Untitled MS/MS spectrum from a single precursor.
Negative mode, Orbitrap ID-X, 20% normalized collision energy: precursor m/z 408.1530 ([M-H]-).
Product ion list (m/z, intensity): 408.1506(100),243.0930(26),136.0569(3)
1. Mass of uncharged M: 409.1602
2. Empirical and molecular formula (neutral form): C23H21F2N3O2
3. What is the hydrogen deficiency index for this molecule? 14
4. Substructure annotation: amide, benzene ring, pyridine, aryl fluoride
5. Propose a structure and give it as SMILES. Cc1cc(CNC(=O)c2cncc(C(=O)NCc3ccc(F)c(C)c3)c2)ccc1F
